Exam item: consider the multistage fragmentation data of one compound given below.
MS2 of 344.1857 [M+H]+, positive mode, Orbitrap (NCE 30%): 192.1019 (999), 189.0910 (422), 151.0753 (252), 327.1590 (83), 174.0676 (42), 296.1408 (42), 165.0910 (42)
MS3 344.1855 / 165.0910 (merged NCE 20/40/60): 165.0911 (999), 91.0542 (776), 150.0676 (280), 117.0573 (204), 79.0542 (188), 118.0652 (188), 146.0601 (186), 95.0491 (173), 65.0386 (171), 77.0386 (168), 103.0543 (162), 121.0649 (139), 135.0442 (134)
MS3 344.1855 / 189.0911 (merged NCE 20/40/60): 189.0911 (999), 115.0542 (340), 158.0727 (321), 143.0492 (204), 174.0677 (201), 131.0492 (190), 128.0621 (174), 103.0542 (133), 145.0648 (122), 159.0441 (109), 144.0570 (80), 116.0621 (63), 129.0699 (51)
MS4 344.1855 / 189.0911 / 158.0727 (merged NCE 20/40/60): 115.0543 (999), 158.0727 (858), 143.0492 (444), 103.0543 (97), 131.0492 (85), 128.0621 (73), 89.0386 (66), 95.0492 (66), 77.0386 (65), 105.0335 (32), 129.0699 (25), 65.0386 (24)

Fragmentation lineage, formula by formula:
C20H26NO4+, minus C10H13NO2 gives C10H13O2+
C20H26NO4+, minus C8H13NO2 gives C12H13O2+, minus CH3O gives C11H10O+
MolecularFormula: C20H25NO4
Which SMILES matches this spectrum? COc1ccc(CC2NCCc3cc(OC)c(OC)cc32)cc1OC
Name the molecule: Tetrahydropapaverine
